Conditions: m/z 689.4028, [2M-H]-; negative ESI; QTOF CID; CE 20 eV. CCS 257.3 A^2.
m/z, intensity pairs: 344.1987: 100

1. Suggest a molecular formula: C19H27N3O3
2. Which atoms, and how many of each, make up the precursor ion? C38H53N6O6-
3. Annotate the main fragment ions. 344.1987 C19H26N3O3-
